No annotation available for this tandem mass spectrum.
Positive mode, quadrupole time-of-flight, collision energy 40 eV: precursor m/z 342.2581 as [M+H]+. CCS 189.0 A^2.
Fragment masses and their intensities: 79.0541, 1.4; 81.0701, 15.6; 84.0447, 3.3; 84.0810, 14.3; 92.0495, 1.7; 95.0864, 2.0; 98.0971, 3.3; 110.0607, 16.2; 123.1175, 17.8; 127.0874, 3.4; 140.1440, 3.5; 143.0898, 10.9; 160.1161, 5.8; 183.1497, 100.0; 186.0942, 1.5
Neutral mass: 341.2501. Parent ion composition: C18H36N3OS+. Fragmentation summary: 183.1497 C10H19N2O+; 123.1175 C9H15+; 110.0607 C6H8NO+; 84.0810 C5H10N+; 81.0701 C6H9+. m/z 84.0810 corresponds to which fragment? C5H10N+. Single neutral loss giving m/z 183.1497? C8H17NS. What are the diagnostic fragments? 84.0810 = tetrahydropyridinium (piperidine type). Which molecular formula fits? C18H35N3OS. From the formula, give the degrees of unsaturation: 3. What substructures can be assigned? secondary amine, urea, thioether, piperidine. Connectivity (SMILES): N(C(=O)NC1CCCCC1SCC)C1CC(C)(C)NC(C)(C)C1.
